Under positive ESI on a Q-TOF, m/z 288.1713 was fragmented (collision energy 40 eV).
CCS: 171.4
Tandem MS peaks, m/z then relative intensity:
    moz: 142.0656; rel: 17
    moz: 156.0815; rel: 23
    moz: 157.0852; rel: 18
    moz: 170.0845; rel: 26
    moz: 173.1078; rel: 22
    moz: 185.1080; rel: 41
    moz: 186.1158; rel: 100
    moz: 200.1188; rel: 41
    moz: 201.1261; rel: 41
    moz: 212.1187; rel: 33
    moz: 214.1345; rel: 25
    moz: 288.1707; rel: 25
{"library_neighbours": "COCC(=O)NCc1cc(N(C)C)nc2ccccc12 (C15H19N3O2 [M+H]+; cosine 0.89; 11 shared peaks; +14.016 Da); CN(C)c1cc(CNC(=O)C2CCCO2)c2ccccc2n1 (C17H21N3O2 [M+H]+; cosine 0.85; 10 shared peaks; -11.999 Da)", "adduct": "[M+H]+", "formula": "C16H21N3O2", "name": "N-{[2-(dimethylamino)quinolin-4-yl]methyl}-2-ethoxyacetamide", "smiles": "C(OCC)C(=O)NCc1cc(N(C)C)nc2ccccc12"}
